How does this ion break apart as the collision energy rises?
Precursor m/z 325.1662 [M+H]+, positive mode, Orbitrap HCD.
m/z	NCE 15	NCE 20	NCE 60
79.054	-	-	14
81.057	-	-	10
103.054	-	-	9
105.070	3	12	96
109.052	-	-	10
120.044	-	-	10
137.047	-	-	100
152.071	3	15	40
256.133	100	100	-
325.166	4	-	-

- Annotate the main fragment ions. 256.133 C16H18NO2+; 152.071 C8H10NO2+; 120.044 C7H6NO+; 105.070 C8H9+; 79.054 C6H7+
- Formula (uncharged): C18H20N4O2
- What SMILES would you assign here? COc1cc(CNn2cnnc2)ccc1OCCc1ccccc1
- Chemical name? N-[3-methoxy-4-(2-phenylethoxy)benzyl]-4H-1,2,4-triazol-4-amine
